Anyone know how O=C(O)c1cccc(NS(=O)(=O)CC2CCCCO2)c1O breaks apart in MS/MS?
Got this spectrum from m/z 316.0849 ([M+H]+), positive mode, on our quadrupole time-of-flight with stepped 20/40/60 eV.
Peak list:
```text
79.043 17
81.071 16
107.037 13
135.032 100
153.043 29
163.043 8
234.113 11
298.075 19
```
